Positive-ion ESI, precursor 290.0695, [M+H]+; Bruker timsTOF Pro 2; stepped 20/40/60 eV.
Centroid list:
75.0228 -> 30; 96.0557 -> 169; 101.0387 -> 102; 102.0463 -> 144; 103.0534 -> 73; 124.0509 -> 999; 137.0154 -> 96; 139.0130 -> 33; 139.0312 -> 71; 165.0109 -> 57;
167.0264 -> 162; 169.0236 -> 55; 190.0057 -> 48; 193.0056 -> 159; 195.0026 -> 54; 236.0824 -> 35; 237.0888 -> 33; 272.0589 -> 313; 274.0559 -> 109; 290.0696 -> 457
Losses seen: H2O (water) to 272.0589
Deduce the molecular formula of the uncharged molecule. C14H12ClN3O2
How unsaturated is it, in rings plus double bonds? 10
What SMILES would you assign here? Cc1c(C(=O)Nc2ccn(C)n2)oc2ccc(Cl)cc12
